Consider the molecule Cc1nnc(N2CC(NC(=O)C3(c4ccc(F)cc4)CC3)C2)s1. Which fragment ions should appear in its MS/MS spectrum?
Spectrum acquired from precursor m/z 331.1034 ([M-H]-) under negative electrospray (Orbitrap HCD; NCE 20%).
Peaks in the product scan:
strong (>30%): 331.1040
medium (5-30%): 57.9753 99.0019 195.0338
